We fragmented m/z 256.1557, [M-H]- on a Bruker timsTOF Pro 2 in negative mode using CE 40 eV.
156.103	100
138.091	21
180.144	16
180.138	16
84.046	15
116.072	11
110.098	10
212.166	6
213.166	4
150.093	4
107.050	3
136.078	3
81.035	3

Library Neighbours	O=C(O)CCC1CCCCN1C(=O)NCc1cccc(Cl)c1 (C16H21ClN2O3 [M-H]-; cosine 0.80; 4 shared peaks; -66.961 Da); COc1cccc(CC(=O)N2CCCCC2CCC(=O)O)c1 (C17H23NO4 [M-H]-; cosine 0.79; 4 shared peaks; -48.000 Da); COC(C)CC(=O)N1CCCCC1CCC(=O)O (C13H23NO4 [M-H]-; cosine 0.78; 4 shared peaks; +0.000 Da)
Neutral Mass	257.1627
Formula	C13H23NO4
Fragments	212.166 C12H22NO2-, 180.138 C11H18NO-, 156.103 C8H14NO2-, 150.093 C9H12NO-, 138.091 C8H12NO-, 116.072 C5H10NO2-, 110.098 C7H12N-, 84.046 C4H6NO-
Smiles	C(C)C(OC)C(=O)N1CCCCC1CCC(=O)O
